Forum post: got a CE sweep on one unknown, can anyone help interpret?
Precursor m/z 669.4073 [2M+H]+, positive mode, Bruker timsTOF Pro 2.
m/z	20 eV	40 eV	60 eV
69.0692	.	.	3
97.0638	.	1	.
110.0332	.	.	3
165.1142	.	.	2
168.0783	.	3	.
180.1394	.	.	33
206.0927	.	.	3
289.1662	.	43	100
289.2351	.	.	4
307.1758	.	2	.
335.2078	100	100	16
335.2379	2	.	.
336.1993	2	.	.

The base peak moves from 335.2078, C17H27N4O3+, at the lowest energy to 289.1662, C15H21N4O2+, at the highest.
Which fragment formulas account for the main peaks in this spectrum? 335.2078 C17H27N4O3+; 289.1662 C15H21N4O2+; 180.1394 C11H18NO+. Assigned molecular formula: C17H26N4O3. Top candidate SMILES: CCOC(=O)c1ncn(C2CCN(C(=O)C3(C)CCC3)CC2)c1N.
